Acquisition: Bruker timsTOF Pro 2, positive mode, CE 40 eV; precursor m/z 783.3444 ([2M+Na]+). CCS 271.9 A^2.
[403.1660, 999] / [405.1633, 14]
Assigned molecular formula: C19H28N2O4S. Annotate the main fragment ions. 403.1660 C19H28N2NaO4S+.
